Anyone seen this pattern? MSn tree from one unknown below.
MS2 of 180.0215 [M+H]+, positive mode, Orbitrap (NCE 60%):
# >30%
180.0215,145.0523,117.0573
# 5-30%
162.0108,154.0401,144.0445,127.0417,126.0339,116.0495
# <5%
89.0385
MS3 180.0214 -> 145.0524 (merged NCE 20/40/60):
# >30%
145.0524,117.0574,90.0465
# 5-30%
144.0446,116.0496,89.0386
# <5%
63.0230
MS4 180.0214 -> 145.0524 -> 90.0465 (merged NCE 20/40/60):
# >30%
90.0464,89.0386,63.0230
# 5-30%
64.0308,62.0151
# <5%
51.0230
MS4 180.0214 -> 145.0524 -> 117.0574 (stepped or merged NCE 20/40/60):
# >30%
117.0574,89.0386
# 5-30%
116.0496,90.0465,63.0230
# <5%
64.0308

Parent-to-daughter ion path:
C9H7ClNO+ -(Cl)-> C9H7NO+ -(C2HNO)-> C7H6+
C9H7ClNO+ -(Cl)-> C9H7NO+ -(CO)-> C8H7N+
1. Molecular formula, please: C9H6ClNO
2. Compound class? Haloquinolines
3. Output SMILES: Oc1ccc(Cl)c2cccnc12
4. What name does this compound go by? 5-CHLORO-8-HYDROXYQUINOLINE
